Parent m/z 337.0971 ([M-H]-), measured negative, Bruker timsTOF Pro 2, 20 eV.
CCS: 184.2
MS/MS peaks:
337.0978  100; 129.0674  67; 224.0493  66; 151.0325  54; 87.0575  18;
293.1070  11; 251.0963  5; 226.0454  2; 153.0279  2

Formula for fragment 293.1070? C15H18ClN2O2-
Observed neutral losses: CO2 (carbon dioxide) to 293.1070
Suggest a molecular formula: C16H19ClN2O4
Canonical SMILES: CC(=O)N(C)CC(=O)N1CC(C(=O)O)C(c2ccc(Cl)cc2)C1
